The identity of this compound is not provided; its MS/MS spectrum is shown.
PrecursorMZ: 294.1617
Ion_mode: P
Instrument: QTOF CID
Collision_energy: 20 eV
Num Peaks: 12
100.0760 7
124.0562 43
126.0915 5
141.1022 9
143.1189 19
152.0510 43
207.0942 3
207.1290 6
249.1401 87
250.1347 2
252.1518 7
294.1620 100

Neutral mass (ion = [M+H]+): 294.1617 - 1.0073 = 293.1544 Da.
Candidates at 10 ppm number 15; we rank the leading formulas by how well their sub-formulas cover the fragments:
C15H20FN3O2 +1.6 ppm, 100%
C8H17F2N9O +6.9 ppm, 80%
C10H23N5O3S +7.7 ppm, 61%
C18H19N3O +5.5 ppm, 59%
The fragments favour C15H20FN3O2 (+1.6 ppm; RDBE 7).
Formulas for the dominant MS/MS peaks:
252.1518 C13H19FN3O+, loss of ketene (C2H2O)
249.1401 C14H18FN2O+, loss of formamide (or NH3 + CO) (CH3NO)
207.1290 C12H16FN2+, loss of C3H5NO2
152.0510 C8H7FNO+, loss of C7H14N2O
143.1189 C7H15N2O+, loss of C8H6FNO
141.1022 C7H13N2O+, loss of C8H8FNO
126.0915 C7H12NO+, loss of C8H9FN2O
124.0562 C7H7FN+, loss of C8H14N2O2
100.0760 C5H10NO+, loss of C10H11FN2O
Confirmed: CC(=O)N1CCCN(C(C(N)=O)c2ccc(F)cc2)CC1 (C15H20FN3O2).
